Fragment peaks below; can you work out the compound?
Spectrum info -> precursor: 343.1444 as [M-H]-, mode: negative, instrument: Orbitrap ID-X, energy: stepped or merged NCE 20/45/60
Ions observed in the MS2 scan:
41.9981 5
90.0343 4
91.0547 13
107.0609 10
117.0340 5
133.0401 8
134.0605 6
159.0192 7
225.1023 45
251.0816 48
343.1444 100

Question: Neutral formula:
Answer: C22H20N2O2
Question: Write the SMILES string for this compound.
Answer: Cc1ccc(NC(=O)c2cccc(NC(=O)Cc3ccccc3)c2)cc1
